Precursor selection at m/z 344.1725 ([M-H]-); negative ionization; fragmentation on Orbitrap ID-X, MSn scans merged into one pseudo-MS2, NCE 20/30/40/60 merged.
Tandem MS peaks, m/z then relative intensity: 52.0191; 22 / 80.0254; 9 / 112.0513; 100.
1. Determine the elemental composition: C17H23N5O3
2. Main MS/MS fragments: 112.0513 C4H6N3O-, 80.0254 C3H2N3-, 52.0191 C3H2N-
3. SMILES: O=C(Nc1ccccc1OCC)N1CCC(n2cc(COC)nn2)C1
